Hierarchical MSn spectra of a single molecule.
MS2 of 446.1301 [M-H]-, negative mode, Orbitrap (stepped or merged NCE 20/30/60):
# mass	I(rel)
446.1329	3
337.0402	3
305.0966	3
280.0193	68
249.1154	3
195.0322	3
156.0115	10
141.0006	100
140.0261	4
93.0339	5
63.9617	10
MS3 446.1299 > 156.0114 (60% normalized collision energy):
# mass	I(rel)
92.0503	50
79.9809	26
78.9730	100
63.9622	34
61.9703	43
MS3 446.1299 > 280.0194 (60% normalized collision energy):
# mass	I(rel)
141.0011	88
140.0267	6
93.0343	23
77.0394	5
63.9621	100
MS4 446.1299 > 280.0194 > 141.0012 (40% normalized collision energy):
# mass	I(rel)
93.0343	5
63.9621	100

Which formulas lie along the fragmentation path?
C22H25ClN3O3S- -(C16H19ClN2O)-> C6H6NO2S-
Q: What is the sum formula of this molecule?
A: C22H26ClN3O3S
Q: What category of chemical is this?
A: Benzene and substituted derivatives / Sulfanilides
Q: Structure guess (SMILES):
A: Cc1cc(Cl)ccc1N(CC(=O)NN=C1CCCCCC1)S(=O)(=O)c1ccccc1
